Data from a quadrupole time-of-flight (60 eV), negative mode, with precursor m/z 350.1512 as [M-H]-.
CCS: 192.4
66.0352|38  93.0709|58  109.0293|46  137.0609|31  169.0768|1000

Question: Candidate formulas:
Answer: C20H21N3O3 (+0.5 ppm), C10H19F2N9O3 (+1.7 ppm), C14H22N7O2P (+3.5 ppm), C10H22ClF4N7 (+6.7 ppm), C11H24F3N3O6 (-9.2 ppm); 53 CHNOPSFCl formulas within 10 ppm
Question: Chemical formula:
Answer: C20H21N3O3
Question: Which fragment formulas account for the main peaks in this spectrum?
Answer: 169.0768 C11H9N2-; 137.0609 C8H9O2-; 109.0293 C6H5O2-; 93.0709 C7H9-
Question: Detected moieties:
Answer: carboxylic acid; amide; benzene ring; pyrimidine
Question: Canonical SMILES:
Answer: Cc1nc(-c2ccccc2)ncc1C(=O)NC1C2CCC(C2)C1C(=O)O
